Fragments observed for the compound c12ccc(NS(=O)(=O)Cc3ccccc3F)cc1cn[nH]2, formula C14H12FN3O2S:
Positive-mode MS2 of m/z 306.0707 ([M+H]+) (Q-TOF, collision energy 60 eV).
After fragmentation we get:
Major, 30-100%: m/z 79.0416 / 105.0449 / 106.0526
Moderate, 5-30%: m/z 78.0338 / 83.0293 / 109.0451 [C7H6F+] / 132.0556 [C7H6N3+] / 133.0633
